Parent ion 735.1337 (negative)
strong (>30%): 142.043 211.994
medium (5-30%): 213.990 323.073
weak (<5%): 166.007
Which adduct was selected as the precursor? [2M-H]-
Formula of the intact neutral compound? C15H17ClN4O3S
Resolved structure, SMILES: CC(C)n1cnnc1SCC(=O)NC(C(=O)O)c1ccc(Cl)cc1
What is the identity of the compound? 2-(4-chlorophenyl)-2-(2-{[4-(propan-2-yl)-4H-1,2,4-triazol-3-yl]sulfanyl}acetamido)acetic acid
Instrument: Bruker timsTOF Pro 2
CE: 40 eV
Collision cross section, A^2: 254.4
